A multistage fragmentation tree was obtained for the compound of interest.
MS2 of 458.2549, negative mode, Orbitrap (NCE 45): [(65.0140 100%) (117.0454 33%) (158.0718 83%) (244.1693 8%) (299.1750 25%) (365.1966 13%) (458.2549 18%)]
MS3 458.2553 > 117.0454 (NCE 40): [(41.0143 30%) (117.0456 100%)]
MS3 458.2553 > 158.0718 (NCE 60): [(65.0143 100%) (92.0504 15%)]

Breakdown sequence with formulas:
C27H32N5O2- -(C20H27N3O2)-> C7H5N2-
C27H32N5O2- -(C18H24N2O2)-> C9H8N3-
adduct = [M-H]-
formula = C27H33N5O2
smiles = N(CCCC1CCCCC1)C(=O)c1ccc(CNC(=O)c2cnn(-c3ccccc3)c2N)cc1
